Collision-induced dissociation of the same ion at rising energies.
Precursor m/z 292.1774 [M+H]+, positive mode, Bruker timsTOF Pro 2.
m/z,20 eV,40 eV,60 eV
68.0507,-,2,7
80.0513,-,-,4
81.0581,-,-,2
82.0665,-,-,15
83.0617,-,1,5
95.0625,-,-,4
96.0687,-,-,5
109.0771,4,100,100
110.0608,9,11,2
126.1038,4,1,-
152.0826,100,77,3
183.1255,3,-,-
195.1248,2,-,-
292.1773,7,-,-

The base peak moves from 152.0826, C7H10N3O+, at the lowest energy to 109.0771, C6H9N2+, at the highest.
FRAGMENTS: 152.0826 C7H10N3O+; 110.0608 C6H8NO+; 109.0771 C6H9N2+; 82.0665 C5H8N+
FORMULA: C14H21N5O2
SMILES: Cc1noc(C)c1CN(C)C(=O)NCCc1cnn(C)c1
NAME: 3-[(3,5-dimethyl-1,2-oxazol-4-yl)methyl]-3-methyl-1-[2-(1-methyl-1H-pyrazol-4-yl)ethyl]urea
